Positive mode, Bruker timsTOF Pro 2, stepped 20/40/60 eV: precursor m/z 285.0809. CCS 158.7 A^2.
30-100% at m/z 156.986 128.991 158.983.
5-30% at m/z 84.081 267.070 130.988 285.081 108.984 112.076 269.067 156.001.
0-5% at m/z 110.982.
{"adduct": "[M+H]+", "neutral_losses": "H2O (water) to 267.070", "formula": "C13H14ClFN2O2", "smiles": "O=C(NC1CCCCNC1=O)c1ccc(F)cc1Cl"}
